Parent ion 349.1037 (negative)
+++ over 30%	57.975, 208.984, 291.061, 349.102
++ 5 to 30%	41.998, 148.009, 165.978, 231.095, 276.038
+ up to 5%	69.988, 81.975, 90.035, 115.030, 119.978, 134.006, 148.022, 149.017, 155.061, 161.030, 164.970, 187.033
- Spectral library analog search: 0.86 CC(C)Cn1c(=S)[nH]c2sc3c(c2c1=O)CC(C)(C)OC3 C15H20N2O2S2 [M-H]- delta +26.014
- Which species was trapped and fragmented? [M-H]-
- Exact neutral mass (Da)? 350.1123
- Formula: C17H22N2O2S2
- Note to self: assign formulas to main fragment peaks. 276.038 C13H12N2OS2-, 208.984 C8H5N2OS2-, 41.998 CNO-
- Best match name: 3-cyclohexyl-6,6-dimethyl-2-thioxo-1,2,3,5,6,8-hexahydro-4H-pyrano[4',3':4,5]thieno[2,3-d]pyrimidin-4-one
- SMILES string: C1CCCC(n2c(=S)[nH]c3sc4c(c3c2=O)CC(C)(C)OC4)C1
- Which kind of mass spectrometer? Orbitrap ID-X, MSn scans merged into one pseudo-MS2
- Which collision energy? merged NCE 20/40/45/60
